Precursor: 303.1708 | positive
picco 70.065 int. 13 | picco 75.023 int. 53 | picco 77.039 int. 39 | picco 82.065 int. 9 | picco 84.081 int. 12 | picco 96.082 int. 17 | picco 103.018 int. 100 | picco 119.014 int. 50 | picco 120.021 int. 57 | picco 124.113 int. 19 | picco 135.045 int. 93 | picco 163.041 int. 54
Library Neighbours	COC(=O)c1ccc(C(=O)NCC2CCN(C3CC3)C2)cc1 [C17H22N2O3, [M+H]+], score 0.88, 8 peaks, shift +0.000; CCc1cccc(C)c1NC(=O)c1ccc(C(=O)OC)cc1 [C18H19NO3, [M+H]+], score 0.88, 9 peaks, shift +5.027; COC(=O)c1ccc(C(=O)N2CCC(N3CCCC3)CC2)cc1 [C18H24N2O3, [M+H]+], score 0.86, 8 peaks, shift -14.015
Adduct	[M+H]+
Candidate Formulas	C17H22N2O3 (+1.6 ppm), C14H26ClF3O (+3.6 ppm), C11H24F2N2O5 (-6.0 ppm); 21 CHNOPSFCl formulas within 10 ppm
Formula	C17H22N2O3
Fragments	135.045 C8H7O2+; 120.021 C7H4O2+; 103.018 C7H3O+
Diagnostic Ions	84.081 = tetrahydropyridinium (piperidine type), 77.039 = phenyl
Smiles	COC(=O)c1ccc(C(=O)NC2CCN(C3CC3)CC2)cc1
Instrument	Bruker timsTOF Pro 2
Collision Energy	60 eV
Ccs	176.8
